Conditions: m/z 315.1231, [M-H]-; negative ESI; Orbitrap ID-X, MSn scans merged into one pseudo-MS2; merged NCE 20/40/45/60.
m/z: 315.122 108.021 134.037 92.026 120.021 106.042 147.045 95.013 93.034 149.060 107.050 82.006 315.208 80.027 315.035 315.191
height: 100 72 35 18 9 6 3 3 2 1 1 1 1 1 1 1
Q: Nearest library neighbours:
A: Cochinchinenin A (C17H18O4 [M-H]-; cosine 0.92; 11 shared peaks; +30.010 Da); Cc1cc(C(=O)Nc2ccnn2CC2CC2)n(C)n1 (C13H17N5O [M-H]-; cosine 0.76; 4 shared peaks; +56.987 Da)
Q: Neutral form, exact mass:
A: 316.1311
Q: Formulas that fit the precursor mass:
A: C16H22F2O2S (-1.5 ppm), C18H20O5 (-2.2 ppm), C11H17FN6O4 (+2.7 ppm), C11H25FN2O3S2 (+4.2 ppm), C19H24S2 (-5.0 ppm); 22 CHNOPSFCl formulas within 5 ppm
Q: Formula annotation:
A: C18H20O5
Q: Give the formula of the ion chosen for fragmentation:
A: C18H19O5-
Q: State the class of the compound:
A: Chalcones and dihydrochalcones
Q: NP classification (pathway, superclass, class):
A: Shikimates and Phenylpropanoids > Flavonoids > Chalcones
Q: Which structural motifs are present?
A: ketone, phenol, methoxy, benzene ring
Q: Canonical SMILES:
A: COc1cc(OC)c(CCC(=O)c2ccc(O)cc2)c(OC)c1
Q: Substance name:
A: Loureirin B
Q: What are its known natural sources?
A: Garcinia dulcis
